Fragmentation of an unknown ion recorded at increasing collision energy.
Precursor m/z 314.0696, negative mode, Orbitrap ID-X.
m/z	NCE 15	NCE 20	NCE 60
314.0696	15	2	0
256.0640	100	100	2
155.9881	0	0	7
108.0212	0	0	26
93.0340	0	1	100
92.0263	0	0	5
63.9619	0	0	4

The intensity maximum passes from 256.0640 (C11H14NO4S-) at low energy to 93.0340 (C6H5O-) at high energy.
1. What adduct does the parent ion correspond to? [M-H]-
2. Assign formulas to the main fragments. 256.0640 C11H14NO4S-; 93.0340 C6H5O-
3. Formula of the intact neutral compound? C13H17NO6S
4. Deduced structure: CC1(NS(=O)(=O)c2ccc(OCC(=O)O)cc2)CCOC1
